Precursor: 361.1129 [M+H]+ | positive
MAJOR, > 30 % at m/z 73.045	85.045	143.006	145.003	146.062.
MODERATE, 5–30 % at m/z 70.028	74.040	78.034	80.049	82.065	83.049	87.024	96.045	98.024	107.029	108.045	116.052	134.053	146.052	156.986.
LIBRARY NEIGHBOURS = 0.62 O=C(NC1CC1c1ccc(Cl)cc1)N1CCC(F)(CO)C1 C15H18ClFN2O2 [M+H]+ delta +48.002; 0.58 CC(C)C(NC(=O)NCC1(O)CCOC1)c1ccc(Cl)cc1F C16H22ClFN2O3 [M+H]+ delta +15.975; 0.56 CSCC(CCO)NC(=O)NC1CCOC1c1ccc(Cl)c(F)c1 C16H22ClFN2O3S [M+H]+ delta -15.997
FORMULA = C16H19ClF2N2O3
SMILES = O=C(NC1CCOC1c1ccc(Cl)c(F)c1)N1CCC(F)(CO)C1
INSTRUMENT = Bruker timsTOF Pro 2
COLLISION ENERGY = 60 eV
CCS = 185.9
